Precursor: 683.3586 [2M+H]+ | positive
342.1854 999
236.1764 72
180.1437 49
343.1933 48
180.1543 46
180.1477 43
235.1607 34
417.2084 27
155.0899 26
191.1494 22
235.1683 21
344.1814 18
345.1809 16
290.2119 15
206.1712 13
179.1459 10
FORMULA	C16H27N3O3S
FRAGMENTS	236.1764 C13H22N3O+, 180.1477 C10H18N3+
SMILES	C1(Cc2cc(NC(=O)C(C)S(=O)(=O)C(C)C)[nH]n2)CCCCC1
INSTRUMENT	Bruker timsTOF Pro 2
COLLISION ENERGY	20/40/60 eV combined
CCS	268.1
